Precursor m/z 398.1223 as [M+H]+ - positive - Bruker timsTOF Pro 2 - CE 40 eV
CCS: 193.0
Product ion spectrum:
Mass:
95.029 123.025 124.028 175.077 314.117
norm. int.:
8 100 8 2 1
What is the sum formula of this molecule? C22H20FNO3S. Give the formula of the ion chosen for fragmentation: C22H21FNO3S+. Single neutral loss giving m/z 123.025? C15H17NO2S. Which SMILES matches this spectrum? COc1cc2c(cc1OC)C(c1cccs1)N(C(=O)c1ccc(F)cc1)CC2.
